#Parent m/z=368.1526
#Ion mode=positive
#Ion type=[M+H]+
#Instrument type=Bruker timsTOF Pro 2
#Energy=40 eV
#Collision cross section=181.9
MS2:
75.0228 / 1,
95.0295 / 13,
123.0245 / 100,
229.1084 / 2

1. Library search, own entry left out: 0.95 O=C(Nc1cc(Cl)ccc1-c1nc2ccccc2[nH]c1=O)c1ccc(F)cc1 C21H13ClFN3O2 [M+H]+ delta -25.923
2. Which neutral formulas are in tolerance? C8H21ClF3N9O2 (-1.5 ppm), C19H18FN5O2 (+2.4 ppm), C19H26FNOS2 (+3.6 ppm), C20H27Cl2NO (-4.5 ppm), C14H27ClN3O4P (+7.0 ppm); 77 CHNOPSFCl formulas within 10 ppm
3. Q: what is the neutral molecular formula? C19H18FN5O2
4. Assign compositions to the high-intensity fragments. 123.0245 C7H4FO+, 95.0295 C6H4F+
5. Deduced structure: Cc1ccnc(-c2noc(C3CCCN(C(=O)c4ccc(F)cc4)C3)n2)n1
6. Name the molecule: 2-{5-[1-(4-fluorobenzoyl)piperidin-3-yl]-1,2,4-oxadiazol-3-yl}-4-methylpyrimidine
